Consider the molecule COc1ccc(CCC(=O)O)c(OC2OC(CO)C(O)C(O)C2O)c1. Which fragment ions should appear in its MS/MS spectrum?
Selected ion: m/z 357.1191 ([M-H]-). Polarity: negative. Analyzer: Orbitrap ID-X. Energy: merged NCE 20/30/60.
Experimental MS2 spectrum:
pk 121.0294 6 = C7H5O2-
pk 136.0529 39 = C8H8O2-
pk 151.0762 34 = C9H11O2-
pk 177.0553 6 = C10H9O3-
pk 195.0656 100 = C10H11O4-
pk 357.1169 6 = C16H21O9-
